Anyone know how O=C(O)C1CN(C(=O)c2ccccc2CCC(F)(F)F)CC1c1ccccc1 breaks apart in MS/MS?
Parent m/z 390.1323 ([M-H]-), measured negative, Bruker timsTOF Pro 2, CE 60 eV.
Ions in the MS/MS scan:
	156.0458 1.00
	117.0712 0.66
	115.0548 0.06
	176.0509 0.06
	102.0353 0.04
	155.0354 0.02
